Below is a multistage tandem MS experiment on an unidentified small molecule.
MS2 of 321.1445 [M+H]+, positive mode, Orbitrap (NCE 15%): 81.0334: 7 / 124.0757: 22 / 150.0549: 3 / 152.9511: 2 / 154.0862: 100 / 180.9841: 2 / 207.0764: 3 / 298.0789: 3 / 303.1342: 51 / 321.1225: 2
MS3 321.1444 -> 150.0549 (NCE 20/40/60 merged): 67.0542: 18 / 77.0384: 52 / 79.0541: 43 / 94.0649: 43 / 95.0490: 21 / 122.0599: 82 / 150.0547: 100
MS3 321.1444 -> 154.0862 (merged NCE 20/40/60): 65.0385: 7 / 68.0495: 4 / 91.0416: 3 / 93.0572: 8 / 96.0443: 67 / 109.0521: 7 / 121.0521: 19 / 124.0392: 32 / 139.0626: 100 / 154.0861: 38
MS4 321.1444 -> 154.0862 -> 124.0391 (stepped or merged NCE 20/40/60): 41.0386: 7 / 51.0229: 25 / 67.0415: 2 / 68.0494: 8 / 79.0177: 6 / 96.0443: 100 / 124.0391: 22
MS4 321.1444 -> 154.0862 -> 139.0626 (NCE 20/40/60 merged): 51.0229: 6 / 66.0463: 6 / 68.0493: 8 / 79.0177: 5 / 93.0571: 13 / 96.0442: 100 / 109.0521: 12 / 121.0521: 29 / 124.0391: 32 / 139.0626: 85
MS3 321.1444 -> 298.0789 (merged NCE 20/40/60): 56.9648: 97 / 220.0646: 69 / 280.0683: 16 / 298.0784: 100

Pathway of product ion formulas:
C16H21N2O5+ -(C8H13NO3)-> C8H8NO2+
C16H21N2O5+ -(C8H9NO3)-> C8H12NO2+ -(C2H6)-> C6H6NO2+
C16H21N2O5+ -(C8H9NO3)-> C8H12NO2+ -(CH3)-> C7H9NO2+
Formula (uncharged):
C16H20N2O5
Best-matching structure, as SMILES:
COc1c(NC(=O)NCC(C)(O)c2ccco2)cccc1OC
